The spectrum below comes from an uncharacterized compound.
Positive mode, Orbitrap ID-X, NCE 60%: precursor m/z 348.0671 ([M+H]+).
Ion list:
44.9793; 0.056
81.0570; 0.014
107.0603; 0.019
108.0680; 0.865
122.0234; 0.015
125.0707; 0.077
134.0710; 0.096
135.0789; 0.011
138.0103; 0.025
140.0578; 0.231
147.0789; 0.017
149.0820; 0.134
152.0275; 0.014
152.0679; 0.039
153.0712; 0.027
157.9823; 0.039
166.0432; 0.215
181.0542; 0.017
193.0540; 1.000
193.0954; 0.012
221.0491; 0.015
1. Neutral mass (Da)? 347.0608
2. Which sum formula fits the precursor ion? C15H15ClN5OS+
3. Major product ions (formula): 193.0540 C8H9N4S+; 149.0820 C7H9N4+; 44.9793 CHS+
4. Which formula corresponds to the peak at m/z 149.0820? C7H9N4+
5. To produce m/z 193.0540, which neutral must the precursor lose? C7H6ClNO
6. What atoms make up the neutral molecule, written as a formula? C15H14ClN5OS
7. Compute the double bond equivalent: 11
8. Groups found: amide, thioether, benzene ring, pyrimidine, aryl chloride
9. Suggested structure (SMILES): n12nc(SCC(=O)Nc3ccc(Cl)cc3)nc1nc(C)cc2C
